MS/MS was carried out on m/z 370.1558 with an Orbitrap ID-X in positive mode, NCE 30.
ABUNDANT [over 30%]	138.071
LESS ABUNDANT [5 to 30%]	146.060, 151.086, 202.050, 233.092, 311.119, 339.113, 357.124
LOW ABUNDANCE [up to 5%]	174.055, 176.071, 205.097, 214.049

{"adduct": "[M+H]+", "precursor_ion": "C20H21FN3O3+", "fragments": "233.092 C12H13N2O3+, 202.050 C11H8NO3+, 138.071 C8H9FN+", "formula": "C20H20FN3O3", "groups": "amide, lactam, benzene ring, aryl fluoride", "smiles": "CNC(=O)c1cccc(NC(=O)C2CC(=O)N(c3ccc(F)c(C)c3)C2)c1"}
